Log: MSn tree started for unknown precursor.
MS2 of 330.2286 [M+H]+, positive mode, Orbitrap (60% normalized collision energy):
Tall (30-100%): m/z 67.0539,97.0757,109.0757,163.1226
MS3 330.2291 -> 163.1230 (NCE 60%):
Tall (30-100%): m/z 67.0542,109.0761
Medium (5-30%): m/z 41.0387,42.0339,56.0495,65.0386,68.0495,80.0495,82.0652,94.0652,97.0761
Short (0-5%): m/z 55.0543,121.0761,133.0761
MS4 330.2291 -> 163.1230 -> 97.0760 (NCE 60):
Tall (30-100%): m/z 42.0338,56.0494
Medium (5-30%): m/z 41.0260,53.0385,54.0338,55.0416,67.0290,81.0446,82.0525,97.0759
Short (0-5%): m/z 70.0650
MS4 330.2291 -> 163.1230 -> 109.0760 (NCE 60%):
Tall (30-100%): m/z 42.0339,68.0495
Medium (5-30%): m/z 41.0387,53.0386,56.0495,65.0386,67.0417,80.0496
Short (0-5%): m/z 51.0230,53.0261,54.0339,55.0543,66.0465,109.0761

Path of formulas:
C18H28N5O+ -(C8H13N3O)-> C10H15N2+ -(C5H6)-> C5H9N2+
C18H28N5O+ -(C8H13N3O)-> C10H15N2+ -(C4H6)-> C6H9N2+
FORMULA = C18H27N5O
SMILES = Cc1noc(C2CCN(Cc3cn(C)nc3C3CCCC3)CC2)n1
